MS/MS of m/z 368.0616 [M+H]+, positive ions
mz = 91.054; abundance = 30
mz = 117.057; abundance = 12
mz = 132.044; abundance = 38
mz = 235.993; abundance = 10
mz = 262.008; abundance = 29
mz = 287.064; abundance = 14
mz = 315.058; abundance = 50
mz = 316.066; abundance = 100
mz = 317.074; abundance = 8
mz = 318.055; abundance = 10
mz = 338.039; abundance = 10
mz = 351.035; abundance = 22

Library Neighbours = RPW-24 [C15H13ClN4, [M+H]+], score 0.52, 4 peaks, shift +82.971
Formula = C19H14ClN3OS
Fragments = 351.035 C19H12ClN2OS+; 317.074 C19H13N2OS+; 315.058 C19H11N2OS+; 287.064 C18H11N2S+; 91.054 C7H7+
Neutral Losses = H3N (ammonia) to 351.035
Diagnostic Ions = 91.054 = benzyl/tropylium
Smiles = c1cc(Cl)ccc1-c1csc2nc(Cc3ccccc3)n(N)c(=O)c12
Instrument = Orbitrap ID-X
Collision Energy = 60% (normalized)
